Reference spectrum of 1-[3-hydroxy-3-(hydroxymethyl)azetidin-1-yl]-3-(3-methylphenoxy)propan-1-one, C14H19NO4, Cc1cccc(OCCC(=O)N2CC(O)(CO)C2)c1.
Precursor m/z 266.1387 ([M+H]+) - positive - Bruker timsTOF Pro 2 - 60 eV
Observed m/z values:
91.0551 100
82.0292 20
77.0403 6
121.0674 4
93.0707 3
86.0608 3
65.0391 2
104.0717 2
